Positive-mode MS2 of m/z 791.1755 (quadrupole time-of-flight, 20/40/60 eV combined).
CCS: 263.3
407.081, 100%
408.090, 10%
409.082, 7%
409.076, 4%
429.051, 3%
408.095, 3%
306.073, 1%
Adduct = [2M+Na]+
Formula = C15H20N4O4S2
